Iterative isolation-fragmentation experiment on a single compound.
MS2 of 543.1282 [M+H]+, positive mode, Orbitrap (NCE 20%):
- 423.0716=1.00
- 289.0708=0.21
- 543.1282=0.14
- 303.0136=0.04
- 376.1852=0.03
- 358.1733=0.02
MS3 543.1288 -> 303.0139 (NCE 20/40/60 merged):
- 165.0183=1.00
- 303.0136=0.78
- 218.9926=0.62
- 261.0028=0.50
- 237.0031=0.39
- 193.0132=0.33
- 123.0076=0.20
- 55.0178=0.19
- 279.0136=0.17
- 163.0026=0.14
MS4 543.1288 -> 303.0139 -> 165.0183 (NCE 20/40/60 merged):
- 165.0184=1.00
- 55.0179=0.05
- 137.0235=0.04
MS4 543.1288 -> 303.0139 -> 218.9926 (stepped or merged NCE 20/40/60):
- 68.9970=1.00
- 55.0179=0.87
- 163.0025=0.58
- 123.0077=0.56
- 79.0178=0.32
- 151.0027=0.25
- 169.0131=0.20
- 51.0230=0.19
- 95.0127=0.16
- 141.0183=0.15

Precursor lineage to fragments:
C30H23O10+ -(C16H16O2)-> C14H7O8+ -(C6H2O4)-> C8H5O4+
formula	C30H22O10
name	Rhusflavone
smiles	O=C1CC(c2ccc(O)cc2)Oc2cc(O)c(-c3c(O)cc(O)c4c3OC(c3ccc(O)cc3)CC4=O)c(O)c21
